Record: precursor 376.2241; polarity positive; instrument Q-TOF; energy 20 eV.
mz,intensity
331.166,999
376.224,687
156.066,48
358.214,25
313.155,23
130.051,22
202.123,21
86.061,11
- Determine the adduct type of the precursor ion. [M+H]+
- Molecule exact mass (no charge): 375.2158
- Annotated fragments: 331.166 C18H23N2O4+; 156.066 C7H10NO3+
- List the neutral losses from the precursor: C2H7N (dimethylamine or ethylamine) to 331.166
- Provide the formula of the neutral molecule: C20H29N3O4
- What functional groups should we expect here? carboxylic acid, amide, lactam, tertiary amine, benzene ring
- Annotated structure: Cc1cc(C)c(N2CC(C(=O)N(CCN(C)C)CC(=O)O)CC2=O)c(C)c1
